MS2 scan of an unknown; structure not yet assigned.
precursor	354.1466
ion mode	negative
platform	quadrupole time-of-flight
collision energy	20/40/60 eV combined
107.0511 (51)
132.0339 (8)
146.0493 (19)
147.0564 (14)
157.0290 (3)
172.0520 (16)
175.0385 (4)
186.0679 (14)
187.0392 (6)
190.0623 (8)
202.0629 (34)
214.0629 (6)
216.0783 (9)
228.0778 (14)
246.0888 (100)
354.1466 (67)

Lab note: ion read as [M-H]-, so M = 354.1466 + 1.0073 = 355.1539 Da.
59 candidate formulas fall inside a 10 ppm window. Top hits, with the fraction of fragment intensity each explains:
C12H21N9O2S 0.0 ppm, 100%
C19H21N3O4 +1.9 ppm, 100%
C13H22N7O3P +4.8 ppm, 100%
C12H18FN9O3 +6.2 ppm, 100%
Fragment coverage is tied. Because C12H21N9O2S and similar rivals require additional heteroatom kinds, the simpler C19H21N3O4 is chosen (+1.9 ppm; RDBE 11).
Proposed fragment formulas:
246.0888 C12H12N3O3-, loss of C7H8O
228.0778 C12H10N3O2-, loss of C7H10O2
216.0783 C11H10N3O2-, loss of C8H10O2
202.0629 C10H8N3O2-, loss of C9H12O2
186.0679 C10H8N3O-, loss of C9H12O3
172.0520 C9H6N3O-, loss of C10H14O3
147.0564 C8H7N2O-, loss of C11H13NO3
146.0493 C8H6N2O-, loss of C11H14NO3
107.0511 C7H7O-, loss of C12H13N3O3
Candidate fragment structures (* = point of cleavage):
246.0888 *CC(O)CNC(=O)c1ccc2c(c1)[nH]c(=O)n2C
228.0778 *CC(*)CNC(=O)c1ccc2c(c1)[nH]c(=O)n2C
216.0783 *C(*)CNC(=O)c1ccc2c(c1)[nH]c(=O)n2C
202.0629 *CNC(=O)c1ccc2c(c1)[nH]c(=O)n2C
Hit: N-[2-hydroxy-3-(3-methylphenoxy)propyl]-1-methyl-2-oxo-2,3-dihydro-1H-1,3-benzodiazole-5-carboxamide, C19H21N3O4, Cc1cccc(OCC(O)CNC(=O)c2ccc3c(c2)[nH]c(=O)n3C)c1
